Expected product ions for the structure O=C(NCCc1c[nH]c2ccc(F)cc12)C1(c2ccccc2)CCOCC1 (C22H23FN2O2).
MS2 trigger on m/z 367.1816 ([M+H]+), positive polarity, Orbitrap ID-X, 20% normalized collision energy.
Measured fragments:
BIG PEAKS (30-100%) at m/z 161.0958 [C11H13O+] 367.1809 [C22H24FN2O2+].
MID-SIZE PEAKS (5-30%) at m/z 162.0711 [C10H9FN+] 179.0978 [C10H12FN2+].
SMALL PEAKS (0-5%) at m/z 117.0697 [C9H9+] 143.0854 [C11H11+].
